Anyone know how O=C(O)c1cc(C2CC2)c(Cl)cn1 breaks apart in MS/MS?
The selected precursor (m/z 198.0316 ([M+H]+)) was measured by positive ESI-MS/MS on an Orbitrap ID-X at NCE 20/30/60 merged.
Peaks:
198.032, 78 (C9H9ClNO2+) | 170.037, 100 (C8H9ClNO+) | 125.015, 7 | 123.995, 33 (C6H3ClN+) |
117.057, 15 (C8H7N+) | 116.049, 13 (C8H6N+) | 90.046, 5 | 89.038, 17
